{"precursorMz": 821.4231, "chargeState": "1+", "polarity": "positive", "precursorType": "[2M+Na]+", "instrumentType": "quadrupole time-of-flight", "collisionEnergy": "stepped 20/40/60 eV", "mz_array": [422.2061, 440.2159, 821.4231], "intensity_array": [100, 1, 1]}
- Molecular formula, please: C22H29N3O4
- Formula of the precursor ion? C44H58N6NaO8+
